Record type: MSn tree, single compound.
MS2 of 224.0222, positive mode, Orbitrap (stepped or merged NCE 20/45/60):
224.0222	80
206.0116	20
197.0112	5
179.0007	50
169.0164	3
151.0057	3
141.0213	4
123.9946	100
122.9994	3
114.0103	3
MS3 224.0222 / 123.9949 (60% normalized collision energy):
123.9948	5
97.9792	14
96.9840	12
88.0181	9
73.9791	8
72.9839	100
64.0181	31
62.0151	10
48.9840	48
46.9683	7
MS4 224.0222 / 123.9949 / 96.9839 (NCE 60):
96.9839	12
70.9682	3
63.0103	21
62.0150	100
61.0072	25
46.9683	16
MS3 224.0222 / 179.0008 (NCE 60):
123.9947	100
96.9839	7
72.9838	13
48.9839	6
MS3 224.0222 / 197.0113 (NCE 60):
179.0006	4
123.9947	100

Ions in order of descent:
C9H7ClN3O2+, minus CH3NO gives C8H4ClN2O+
C9H7ClN3O2+, minus CHN gives C8H6ClN2O2+
{"adduct": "[M+H]+", "formula": "C9H6ClN3O2", "name": "5-CHLORO-2-(1H-1,2,4-TRIAZOL-1-YL)BENZOIC ACID", "smiles": "c1ncnn1-c1ccc(Cl)cc1C(=O)O"}
